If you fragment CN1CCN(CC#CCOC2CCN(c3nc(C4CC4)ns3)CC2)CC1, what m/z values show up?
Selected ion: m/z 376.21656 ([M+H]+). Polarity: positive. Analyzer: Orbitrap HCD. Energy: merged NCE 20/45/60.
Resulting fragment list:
strong (>30%): 376.21586
medium (5-30%): 58.06477 70.06468 113.10679 154.04281 208.08997
weak (<5%): 97.07549 98.08337 114.03662 141.04767
